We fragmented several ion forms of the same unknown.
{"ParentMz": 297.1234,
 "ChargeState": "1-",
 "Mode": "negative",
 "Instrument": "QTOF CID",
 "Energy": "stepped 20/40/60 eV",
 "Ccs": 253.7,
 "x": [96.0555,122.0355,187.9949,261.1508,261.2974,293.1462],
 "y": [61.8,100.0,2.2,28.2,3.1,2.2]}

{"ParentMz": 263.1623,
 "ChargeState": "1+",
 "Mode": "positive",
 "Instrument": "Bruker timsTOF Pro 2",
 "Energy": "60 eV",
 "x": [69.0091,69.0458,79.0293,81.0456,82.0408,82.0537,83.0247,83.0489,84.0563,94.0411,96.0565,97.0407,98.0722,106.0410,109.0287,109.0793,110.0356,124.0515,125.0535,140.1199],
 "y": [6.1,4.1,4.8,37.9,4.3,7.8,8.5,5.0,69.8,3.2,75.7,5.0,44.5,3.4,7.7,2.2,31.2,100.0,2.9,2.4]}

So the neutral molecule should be 262.1540 from 297.1234 as [M+Cl]-; 262.1550 from 263.1623 as [M+H]+.
FORMULA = C12H18N6O
FRAGMENTS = from the [M+Cl]- precursor, 122.0355 C5H4N3O-, 96.0555 C4H6N3-
SMILES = Cc1cn[nH]c1NC(=O)Nc1cnn(CC(C)C)c1
